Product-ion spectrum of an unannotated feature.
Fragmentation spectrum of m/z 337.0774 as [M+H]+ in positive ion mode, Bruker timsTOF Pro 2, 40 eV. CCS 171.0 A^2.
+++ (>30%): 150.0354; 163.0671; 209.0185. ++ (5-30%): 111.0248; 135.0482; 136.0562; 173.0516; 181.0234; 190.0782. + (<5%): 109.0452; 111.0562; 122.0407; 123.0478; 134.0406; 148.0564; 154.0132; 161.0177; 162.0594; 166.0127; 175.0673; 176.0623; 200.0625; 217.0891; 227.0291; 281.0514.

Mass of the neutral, [M+H]+ basis: 337.0774 - 1.0073 = 336.0701 Da
formula_candidates=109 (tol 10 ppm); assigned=C14H13FN4O3S; error=+2.6 ppm; rdbe=10
Main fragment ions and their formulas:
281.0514 C11H10FN4O2S+, loss of C3H4O
209.0185 C9H6FN2OS+, loss of C5H8N2O2
181.0234 C8H6FN2S+, loss of C6H8N2O3
163.0671 C9H8FN2+, loss of C5H6N2O3S
109.0452 C7H6F+, loss of C7H8N4O3S; fluorobenzyl
Here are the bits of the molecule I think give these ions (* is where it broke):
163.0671 *c1nccn1-c1cccc(F)c1
Formula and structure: C14H13FN4O3S; CCc1nc(CS(=O)(=O)c2nccn2-c2cccc(F)c2)no1
